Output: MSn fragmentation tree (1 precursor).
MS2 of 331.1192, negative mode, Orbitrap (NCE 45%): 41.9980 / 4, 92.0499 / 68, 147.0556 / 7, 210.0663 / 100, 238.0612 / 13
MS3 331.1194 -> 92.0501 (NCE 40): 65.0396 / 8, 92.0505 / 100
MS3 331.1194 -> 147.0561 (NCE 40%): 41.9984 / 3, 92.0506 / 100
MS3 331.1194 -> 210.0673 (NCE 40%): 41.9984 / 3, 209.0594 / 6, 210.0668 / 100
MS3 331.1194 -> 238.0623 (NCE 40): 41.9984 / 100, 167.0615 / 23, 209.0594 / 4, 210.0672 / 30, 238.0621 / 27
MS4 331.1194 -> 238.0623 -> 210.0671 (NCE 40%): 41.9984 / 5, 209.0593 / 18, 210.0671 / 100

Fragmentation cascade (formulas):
C19H15N4O2- -(C13H9N3O2)-> C6H6N-
C19H15N4O2- -(C7H7NO)-> C12H8N3O-
C19H15N4O2- -(C6H7N)-> C13H8N3O2- -(CO)-> C12H8N3O-
ADDUCT	[M-H]-
FORMULA	C19H16N4O2
NAME	2-{8-METHYL-3-OXO-2H,3H,5H-PYRAZOLO[4,3-C]QUINOLIN-2-YL}-N-PHENYLACETAMIDE
SMILES	Cc1ccc2ncc3c(=O)n(CC(=O)Nc4ccccc4)[nH]c3c2c1
